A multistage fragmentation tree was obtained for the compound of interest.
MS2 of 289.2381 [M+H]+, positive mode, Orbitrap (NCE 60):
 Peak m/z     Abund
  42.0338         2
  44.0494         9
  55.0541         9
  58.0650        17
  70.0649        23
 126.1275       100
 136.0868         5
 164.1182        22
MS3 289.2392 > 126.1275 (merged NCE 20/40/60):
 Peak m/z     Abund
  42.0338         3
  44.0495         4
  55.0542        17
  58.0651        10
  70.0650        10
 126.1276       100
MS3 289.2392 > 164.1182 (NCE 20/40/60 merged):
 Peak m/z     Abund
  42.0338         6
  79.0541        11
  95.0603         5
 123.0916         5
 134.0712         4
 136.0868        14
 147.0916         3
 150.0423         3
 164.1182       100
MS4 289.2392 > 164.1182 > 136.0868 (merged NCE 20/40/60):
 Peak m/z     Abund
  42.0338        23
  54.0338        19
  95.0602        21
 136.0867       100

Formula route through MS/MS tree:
C17H29N4+ -(C9H13N3)-> C8H16N+
C17H29N4+ -(C8H15N)-> C9H14N3+ -(C2H4)-> C7H10N3+
{"formula": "C17H28N4", "smiles": "C1CCCc2c1nc(C)nc2NC(C)C1CCN(C)CC1", "name": "2-methyl-N-[1-(1-methylpiperidin-4-yl)ethyl]-5,6,7,8-tetrahydroquinazolin-4-amine"}
